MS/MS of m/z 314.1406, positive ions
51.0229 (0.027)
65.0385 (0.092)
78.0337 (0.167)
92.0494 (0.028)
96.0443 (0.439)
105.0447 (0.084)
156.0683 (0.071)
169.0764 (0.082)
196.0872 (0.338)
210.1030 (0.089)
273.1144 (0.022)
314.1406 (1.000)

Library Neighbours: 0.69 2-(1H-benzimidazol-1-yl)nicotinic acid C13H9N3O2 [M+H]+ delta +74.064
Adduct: [M+H]+
Formula: C19H15N5
Smiles: c1ccc(-c2nc3c(c(-n4ccc5cnccc54)n2)CCC3)nc1
Instrument: Orbitrap ID-X
Collision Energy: merged NCE 20/60/75
